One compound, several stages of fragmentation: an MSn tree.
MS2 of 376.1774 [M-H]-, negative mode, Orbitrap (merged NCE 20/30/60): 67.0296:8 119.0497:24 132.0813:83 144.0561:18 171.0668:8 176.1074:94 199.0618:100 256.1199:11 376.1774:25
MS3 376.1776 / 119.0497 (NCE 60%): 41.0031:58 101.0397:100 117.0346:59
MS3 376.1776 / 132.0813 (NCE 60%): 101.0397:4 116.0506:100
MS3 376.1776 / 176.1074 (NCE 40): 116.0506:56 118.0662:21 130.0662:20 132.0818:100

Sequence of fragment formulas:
C21H22N5O2-, minus C13H15N5O gives C8H7O-
C21H22N5O2-, minus C12H12N4O2 gives C9H10N-
C21H22N5O2-, minus C10H8N4O gives C11H14NO-
Question: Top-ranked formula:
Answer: C21H23N5O2
Question: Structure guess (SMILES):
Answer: CC1CN(C(=O)NCc2ccc(-n3ccnc3)nc2)CC(c2ccccc2)O1
